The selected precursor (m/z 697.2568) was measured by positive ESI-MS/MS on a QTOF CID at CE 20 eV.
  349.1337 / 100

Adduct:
[2M+H]+
State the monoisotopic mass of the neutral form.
348.1256
What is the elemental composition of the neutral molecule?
C16H20N4O3S
Determine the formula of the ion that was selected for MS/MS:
C32H41N8O6S2+
